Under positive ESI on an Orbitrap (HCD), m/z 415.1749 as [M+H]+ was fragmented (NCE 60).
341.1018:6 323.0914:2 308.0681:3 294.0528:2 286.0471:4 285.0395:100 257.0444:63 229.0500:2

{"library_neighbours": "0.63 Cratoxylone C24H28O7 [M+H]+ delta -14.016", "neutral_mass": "414.1679", "formula": "C23H26O7", "precursor_ion": "C23H27O7+", "fragments": "341.1018 C19H17O6+, 286.0471 C15H10O6+, 285.0395 C15H9O6+, 257.0444 C14H9O5+", "class": "Organoheterocyclic compounds > Benzopyrans", "np_class": "Shikimates and Phenylpropanoids > Xanthones", "smiles": "C(C=C(C)C)c1c(O)cc2oc3cc(O)c(O)c(CCC(C)(C)O)c3c(=O)c2c1O", "name": "Garcinone C", "reported_from": "Garcinia mangostana, Garcinia xipshuanbannaensis"}
